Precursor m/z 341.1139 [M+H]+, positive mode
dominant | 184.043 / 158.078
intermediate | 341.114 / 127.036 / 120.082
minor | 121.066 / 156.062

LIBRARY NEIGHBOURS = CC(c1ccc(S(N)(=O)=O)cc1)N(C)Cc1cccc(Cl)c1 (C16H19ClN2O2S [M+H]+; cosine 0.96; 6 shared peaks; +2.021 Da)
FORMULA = C16H18F2N2O2S
PRECURSOR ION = C16H19F2N2O2S+
FRAGMENTS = 184.043 C8H10NO2S+, 158.078 C8H10F2N+, 127.036 C7H5F2+
SMILES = C(c1cc(F)ccc1F)N(C)C(C)c1ccc(S(N)(=O)=O)cc1
INSTRUMENT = Bruker timsTOF Pro 2
COLLISION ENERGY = 20 eV
CCS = 179.9
